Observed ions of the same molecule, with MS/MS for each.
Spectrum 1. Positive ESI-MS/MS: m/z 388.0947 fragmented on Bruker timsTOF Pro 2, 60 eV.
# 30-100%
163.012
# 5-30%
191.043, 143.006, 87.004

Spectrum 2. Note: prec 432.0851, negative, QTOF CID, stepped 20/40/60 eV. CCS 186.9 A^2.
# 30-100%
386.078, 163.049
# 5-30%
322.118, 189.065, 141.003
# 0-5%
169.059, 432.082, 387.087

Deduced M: 387.0874 from 388.0947 as [M+H]+, 387.0869 from 432.0851 as [M+HCOO]-.
Suggest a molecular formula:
C16H16F3N3O3S
What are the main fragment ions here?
from the [M+HCOO]- precursor, 386.078 C16H15F3N3O3S-, 322.118 C16H15F3N3O-, 163.049 C6H6F3N2-
Structure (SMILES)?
CCn1ncc(C(=O)N2CCS(=O)(=O)c3ccccc3C2)c1C(F)(F)F
Substance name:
4-[1-ethyl-5-(trifluoromethyl)-1H-pyrazole-4-carbonyl]-2,3,4,5-tetrahydro-1lambda6,4-benzothiazepine-1,1-dione
